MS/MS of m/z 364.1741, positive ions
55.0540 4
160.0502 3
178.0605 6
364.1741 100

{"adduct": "[M+Na]+", "neutral_mass": "341.1852", "candidate_formulas": "C18H23N5O2 (-0.9 ppm), C15H32FNO2S2 (-2.8 ppm), C15H24FN5O3 (-4.2 ppm); 15 CHNOPSFCl formulas within 5 ppm", "formula": "C18H23N5O2", "fragments": "160.0502 C8H6N3O+; 55.0540 C4H7+", "smiles": "n1c(C)ccn2ncc(C(=O)N3CCCC(C(=O)NCC4CC4)C3)c12", "instrument": "Orbitrap ID-X", "collision_energy": "stepped or merged NCE 20/45/60"}
